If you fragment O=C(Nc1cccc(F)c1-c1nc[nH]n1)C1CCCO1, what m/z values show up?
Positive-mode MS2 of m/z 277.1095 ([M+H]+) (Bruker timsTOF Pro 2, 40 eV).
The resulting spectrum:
71.050 240
105.045 36
117.046 20
132.056 93
137.052 65
159.067 270
179.074 999
CCS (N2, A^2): 158.2
